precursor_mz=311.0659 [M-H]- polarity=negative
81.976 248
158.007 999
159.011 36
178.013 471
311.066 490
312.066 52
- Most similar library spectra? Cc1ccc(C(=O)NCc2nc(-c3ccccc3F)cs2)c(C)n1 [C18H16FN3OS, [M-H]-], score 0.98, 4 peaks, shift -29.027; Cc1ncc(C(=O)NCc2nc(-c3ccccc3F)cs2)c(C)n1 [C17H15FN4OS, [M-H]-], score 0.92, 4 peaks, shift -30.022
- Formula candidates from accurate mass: C17H13FN2OS (-0.3 ppm), C11H12F4N2O4 (-0.5 ppm), C19H17ClS (-2.5 ppm), C16H18ClFOS (-6.1 ppm), C9H12N8O3S (-6.8 ppm); 74 CHNOPSFCl formulas within 10 ppm
- Which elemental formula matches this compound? C17H13FN2OS
- formula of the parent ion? C17H12FN2OS-
- Functional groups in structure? amide, benzene ring, thiazole, aryl fluoride
- Structure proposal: O=C(NCc1nc(-c2ccccc2F)cs1)c1ccccc1
- Instrument: Bruker timsTOF Pro 2
- CE: stepped 20/40/60 eV
- CCS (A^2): 176.4
